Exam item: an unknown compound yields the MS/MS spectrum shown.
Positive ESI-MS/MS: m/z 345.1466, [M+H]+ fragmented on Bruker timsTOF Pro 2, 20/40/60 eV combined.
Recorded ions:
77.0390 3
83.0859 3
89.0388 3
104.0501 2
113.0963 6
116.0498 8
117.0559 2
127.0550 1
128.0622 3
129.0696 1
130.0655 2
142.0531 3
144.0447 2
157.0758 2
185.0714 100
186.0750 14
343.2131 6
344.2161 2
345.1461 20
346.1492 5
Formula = C19H16N6O
Smiles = Cc1nn(-c2ccccc2)cc1C(=O)Nc1nncn1-c1ccccc1
